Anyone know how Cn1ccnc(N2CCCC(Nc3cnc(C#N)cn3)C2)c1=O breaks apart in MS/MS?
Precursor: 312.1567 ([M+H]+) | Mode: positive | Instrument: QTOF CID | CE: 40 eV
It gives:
133.051; 16 = C6H5N4+
138.067; 57 = C6H8N3O+
145.052; 11 = C7H5N4+
159.067; 18 = C8H7N4+
163.088; 11 = C9H11N2O+
164.083; 100 = C8H10N3O+
187.099; 65 = C10H11N4+
192.114; 80 = C10H14N3O+
Collision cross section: 173.5
